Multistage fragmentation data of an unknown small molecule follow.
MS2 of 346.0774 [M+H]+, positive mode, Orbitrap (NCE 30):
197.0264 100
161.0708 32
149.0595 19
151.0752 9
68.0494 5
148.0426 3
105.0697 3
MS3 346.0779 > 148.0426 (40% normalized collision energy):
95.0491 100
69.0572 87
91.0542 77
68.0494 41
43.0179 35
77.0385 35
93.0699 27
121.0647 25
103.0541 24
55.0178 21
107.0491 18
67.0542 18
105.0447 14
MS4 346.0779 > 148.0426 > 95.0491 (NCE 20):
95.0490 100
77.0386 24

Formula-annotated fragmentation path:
C14H20NO5S2+ -(C9H10O3S)-> C5H10NO2S+
- Neutral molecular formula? C14H19NO5S2
- Deduced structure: CS(=O)(=O)C1CCN(S(=O)(=O)c2ccc3c(c2)CCCO3)C1
